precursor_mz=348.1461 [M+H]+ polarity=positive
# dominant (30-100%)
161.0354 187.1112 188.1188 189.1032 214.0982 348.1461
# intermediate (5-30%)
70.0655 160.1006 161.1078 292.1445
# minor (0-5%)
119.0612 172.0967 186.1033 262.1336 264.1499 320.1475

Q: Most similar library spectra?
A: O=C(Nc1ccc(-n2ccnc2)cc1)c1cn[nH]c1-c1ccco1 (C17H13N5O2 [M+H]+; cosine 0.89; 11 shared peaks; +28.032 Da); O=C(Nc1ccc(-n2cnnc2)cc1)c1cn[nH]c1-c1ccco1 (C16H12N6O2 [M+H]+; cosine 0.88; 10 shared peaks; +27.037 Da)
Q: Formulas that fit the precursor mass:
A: C16H18FN5O3 (-1.6 ppm), C19H17N5O2 (+1.7 ppm), C10H25N3O8S (+7.5 ppm), C16H21N5O2S (-8.0 ppm); 63 CHNOPSFCl formulas within 10 ppm
Q: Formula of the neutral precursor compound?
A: C19H17N5O2
Q: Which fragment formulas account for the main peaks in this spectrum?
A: 214.0982 C12H12N3O+; 188.1188 C11H14N3+; 186.1033 C11H12N3+; 161.0354 C8H5N2O2+; 119.0612 C7H7N2+
Q: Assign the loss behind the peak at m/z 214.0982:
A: C7H6N2O
Q: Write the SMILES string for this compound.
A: Cc1ncn(-c2ccc(NC(=O)c3cn[nH]c3-c3ccco3)cc2)c1C
Q: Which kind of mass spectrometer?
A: Bruker timsTOF Pro 2
Q: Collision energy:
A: 40 eV
Q: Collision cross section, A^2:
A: 191.7
